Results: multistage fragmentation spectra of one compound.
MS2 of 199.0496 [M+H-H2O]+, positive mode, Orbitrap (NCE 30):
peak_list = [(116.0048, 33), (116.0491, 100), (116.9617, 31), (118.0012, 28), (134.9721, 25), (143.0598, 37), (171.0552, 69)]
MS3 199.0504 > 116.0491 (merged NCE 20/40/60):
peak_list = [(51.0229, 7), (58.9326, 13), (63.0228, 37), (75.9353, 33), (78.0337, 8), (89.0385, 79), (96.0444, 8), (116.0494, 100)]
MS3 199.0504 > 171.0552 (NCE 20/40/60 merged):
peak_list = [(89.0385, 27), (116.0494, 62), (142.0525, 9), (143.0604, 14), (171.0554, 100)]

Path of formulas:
C11H7N2O2+ -(CO)-> C10H7N2O+
Q: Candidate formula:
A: C11H8N2O3
Q: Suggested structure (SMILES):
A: O=C(O)c1ccc(-c2ccccn2)[nH]c1=O
